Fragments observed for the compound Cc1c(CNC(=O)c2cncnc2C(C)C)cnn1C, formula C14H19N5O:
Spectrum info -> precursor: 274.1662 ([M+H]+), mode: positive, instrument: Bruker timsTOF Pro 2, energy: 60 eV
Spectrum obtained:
(77.0399) 4, (79.0294) 5, (80.0494) 3, (82.0649) 3, (93.0461) 3
(94.0658) 4, (97.0774) 4, (104.0507) 8, (106.0531) 3, (107.0596) 5
(109.0767) 100, (119.0606) 5, (121.0774) 4, (131.0615) 17, (149.0712) 5
CCS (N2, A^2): 173.2
